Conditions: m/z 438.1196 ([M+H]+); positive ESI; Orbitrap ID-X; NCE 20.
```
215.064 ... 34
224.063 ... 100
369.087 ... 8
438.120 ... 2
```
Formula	C22H17F2N5OS
Precursor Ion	C22H18F2N5OS+
Class	Benzene and substituted derivatives / Phenylpropanes
Smiles	CC(c1nc(-c2ccc(C#N)cc2)cs1)C(O)(Cn1cncn1)c1ccc(F)cc1F
Name	Ravuconazole
